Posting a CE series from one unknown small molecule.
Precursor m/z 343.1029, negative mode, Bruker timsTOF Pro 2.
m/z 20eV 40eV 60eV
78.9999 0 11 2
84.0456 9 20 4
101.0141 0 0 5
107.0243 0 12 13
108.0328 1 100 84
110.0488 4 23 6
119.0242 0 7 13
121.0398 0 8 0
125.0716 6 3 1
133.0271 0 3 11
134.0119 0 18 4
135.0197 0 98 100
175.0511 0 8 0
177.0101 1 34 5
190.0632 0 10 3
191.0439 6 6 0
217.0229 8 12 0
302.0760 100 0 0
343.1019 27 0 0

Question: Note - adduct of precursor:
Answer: [M-H]-
Question: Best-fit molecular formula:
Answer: C14H15F3N4O3
Question: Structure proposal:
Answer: Cc1noc(C)c1N(C)C(=O)Nc1ccc(OCC(F)(F)F)nc1
